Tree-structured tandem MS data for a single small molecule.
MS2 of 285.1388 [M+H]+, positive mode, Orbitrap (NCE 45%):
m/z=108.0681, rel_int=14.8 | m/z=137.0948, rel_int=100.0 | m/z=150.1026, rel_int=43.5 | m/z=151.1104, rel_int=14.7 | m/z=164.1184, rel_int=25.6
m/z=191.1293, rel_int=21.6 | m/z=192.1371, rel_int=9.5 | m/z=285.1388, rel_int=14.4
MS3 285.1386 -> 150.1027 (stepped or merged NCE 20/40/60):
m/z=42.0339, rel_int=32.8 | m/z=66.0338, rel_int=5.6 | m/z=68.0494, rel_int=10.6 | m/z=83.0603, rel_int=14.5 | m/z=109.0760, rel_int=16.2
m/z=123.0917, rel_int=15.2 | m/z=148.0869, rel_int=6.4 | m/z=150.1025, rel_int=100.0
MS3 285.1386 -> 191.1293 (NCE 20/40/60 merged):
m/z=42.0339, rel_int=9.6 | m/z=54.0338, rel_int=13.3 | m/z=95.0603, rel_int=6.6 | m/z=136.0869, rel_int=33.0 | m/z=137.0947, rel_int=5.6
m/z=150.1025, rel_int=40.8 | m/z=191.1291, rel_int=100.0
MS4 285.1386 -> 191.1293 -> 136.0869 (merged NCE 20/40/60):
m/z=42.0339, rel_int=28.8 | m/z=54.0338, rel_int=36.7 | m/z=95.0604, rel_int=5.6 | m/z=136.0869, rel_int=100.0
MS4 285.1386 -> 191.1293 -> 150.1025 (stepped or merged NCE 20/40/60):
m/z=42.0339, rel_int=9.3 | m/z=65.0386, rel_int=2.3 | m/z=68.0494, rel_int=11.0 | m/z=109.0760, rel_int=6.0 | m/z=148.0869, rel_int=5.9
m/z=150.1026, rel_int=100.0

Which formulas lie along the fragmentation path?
C12H21N4O2S+ -(C4H9NO2S)-> C8H12N3+
C12H21N4O2S+ -(C2H6O2S)-> C10H15N4+ -(C3H5N)-> C7H10N3+
C12H21N4O2S+ -(C2H6O2S)-> C10H15N4+ -(C2H3N)-> C8H12N3+
1. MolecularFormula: C12H20N4O2S
2. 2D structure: CCS(=O)(=O)N1CCN(c2cc(C)nc(C)n2)CC1
